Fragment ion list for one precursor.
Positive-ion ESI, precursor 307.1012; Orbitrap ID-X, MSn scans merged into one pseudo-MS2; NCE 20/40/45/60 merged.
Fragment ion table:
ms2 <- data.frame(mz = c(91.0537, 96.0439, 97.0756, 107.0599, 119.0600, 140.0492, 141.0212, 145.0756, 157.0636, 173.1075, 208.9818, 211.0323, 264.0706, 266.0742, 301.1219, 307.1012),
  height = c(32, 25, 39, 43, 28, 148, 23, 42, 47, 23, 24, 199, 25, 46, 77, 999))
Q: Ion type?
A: [M+H]+
Q: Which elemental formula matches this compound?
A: C17H14N4S
Q: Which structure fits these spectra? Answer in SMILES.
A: Cc1cc(C)n(-c2ncnc3sc(-c4ccccc4)cc23)n1
